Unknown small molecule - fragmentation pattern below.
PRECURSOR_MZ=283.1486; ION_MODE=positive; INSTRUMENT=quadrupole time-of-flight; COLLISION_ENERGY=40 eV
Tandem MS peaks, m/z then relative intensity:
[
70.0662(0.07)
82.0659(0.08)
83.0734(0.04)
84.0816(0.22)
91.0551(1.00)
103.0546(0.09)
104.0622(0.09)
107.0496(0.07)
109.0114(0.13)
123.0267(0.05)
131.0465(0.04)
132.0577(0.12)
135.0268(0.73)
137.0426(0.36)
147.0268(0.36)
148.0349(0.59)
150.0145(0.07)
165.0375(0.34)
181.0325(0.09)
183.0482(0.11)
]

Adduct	[M+H]+
Neutral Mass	282.1402
Precursor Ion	C14H23N2O2S+
Fragments	148.0349 C9H8S+, 135.0268 C8H7S+, 91.0551 C7H7+
Diagnostic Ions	91.0551 = benzyl/tropylium
Formula	C14H22N2O2S
Rdbe	5
Groups	primary amine, sulfonamide, benzene ring, pyrrolidine
Smiles	C1(CN)CCCN1S(=O)(=O)c1ccccc1C(C)C
